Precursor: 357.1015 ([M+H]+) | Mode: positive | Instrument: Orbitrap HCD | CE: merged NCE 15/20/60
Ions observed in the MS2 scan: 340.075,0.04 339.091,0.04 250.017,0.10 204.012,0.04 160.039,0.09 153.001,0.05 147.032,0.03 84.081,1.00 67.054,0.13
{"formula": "C17H16N4O3S", "fragments": "340.075 C17H14N3O3S+; 339.091 C17H15N4O2S+; 204.012 C10H6NO2S+; 84.081 C5H10N+; 67.054 C5H7+", "neutral_losses": "H3N (ammonia) to 340.075, H2O (water) to 339.091", "rdbe": "12", "groups": "primary amine, benzene ring, thiazole", "smiles": "NC1(c2noc(-c3csc(-c4ccc5c(c4)OCO5)n3)n2)CCCC1"}
